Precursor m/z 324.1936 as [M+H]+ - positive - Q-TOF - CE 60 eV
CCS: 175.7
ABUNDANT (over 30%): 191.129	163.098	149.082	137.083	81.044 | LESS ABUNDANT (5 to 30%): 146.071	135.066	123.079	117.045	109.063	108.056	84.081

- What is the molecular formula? C17H21N7
- Which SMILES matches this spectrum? CNc1cc(N2CCCC2CNc2cccc(CC#N)n2)ncn1
